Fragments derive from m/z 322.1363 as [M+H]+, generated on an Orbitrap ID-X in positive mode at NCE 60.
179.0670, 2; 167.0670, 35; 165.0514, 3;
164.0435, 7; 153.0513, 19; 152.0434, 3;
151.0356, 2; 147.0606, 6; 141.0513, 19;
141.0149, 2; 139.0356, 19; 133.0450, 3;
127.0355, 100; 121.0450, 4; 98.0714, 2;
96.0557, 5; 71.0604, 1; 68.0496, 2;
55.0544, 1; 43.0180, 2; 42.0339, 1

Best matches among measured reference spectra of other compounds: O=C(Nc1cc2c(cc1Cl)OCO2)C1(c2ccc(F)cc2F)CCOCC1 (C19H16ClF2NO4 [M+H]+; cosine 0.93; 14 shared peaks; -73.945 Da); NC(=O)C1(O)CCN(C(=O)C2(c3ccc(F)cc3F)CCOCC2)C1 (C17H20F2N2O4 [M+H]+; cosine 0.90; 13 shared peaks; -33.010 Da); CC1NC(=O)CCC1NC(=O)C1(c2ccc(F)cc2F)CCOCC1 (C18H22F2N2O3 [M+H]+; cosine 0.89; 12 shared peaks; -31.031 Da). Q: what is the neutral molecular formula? C16H17F2N3O2. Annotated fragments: 167.0670 C10H9F2+, 164.0435 C10H6F2+, 153.0513 C9H7F2+, 147.0606 C10H8F+, 141.0513 C8H7F2+, 139.0356 C8H5F2+, 127.0355 C7H5F2+, 96.0557 C4H6N3+. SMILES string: Cn1cc(NC(=O)C2(c3ccc(F)cc3F)CCOCC2)cn1.
